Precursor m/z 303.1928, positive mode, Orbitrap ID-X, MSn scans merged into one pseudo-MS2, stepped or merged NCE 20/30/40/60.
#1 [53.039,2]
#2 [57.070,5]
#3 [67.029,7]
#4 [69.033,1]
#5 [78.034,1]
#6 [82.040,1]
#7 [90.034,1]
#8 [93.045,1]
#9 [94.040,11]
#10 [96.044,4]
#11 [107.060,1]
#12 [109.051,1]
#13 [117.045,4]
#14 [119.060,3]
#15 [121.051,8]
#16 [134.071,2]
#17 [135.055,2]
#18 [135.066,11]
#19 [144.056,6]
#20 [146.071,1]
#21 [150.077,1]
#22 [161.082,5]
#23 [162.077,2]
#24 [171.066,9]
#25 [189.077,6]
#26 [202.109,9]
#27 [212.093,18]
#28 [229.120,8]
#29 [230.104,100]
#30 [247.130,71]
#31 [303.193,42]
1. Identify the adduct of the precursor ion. [M+H]+
2. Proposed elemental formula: C15H22N6O
3. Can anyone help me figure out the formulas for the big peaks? 247.130 C11H15N6O+, 230.104 C11H12N5O+, 212.093 C11H10N5+, 171.066 C9H7N4+, 135.066 C6H7N4+
4. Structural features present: amide, pyrrolidine
5. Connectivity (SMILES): Cc1nnc2c(N3CCC(C(=O)NC(C)(C)C)C3)nccn12
